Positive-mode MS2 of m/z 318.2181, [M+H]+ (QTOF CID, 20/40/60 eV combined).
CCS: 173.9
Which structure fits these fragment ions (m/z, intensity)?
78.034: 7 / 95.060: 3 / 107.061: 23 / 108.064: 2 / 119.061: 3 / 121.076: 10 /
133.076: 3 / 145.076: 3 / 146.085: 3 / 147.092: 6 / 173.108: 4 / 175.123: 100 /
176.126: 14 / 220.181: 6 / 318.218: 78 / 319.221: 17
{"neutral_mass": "317.2103", "precursor_ion": "C18H28N3O2+", "formula": "C18H27N3O2", "groups": "amide; alcohol; pyridine; piperidine", "smiles": "CCN(CC1CCN(c2ccccn2)CC1)C(=O)C1(O)CCC1"}
